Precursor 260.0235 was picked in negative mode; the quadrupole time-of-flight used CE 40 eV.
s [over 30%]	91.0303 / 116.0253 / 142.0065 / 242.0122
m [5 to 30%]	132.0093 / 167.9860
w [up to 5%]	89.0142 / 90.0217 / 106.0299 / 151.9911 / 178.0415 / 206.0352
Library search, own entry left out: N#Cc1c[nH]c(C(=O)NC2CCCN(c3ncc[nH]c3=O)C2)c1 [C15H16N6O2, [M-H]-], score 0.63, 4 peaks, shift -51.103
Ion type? [M-H]-
Possible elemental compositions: C12H8ClN3O2 (+1.0 ppm), C7H11ClF3N3S (-2.5 ppm), C9H9ClFN3O3 (-3.3 ppm), C7H14ClFNO4P (-9.7 ppm); 32 CHNOPSFCl formulas within 10 ppm
Formula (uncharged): C12H8ClN3O2
Assign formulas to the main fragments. 242.0122 C12H5ClN3O-, 142.0065 C6H5ClNO-, 116.0253 C6H2N3-
Losses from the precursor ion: H2O (water) to 242.0122
Tentative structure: N#Cc1c[nH]c(C(=O)Nc2ccc(Cl)cc2O)c1
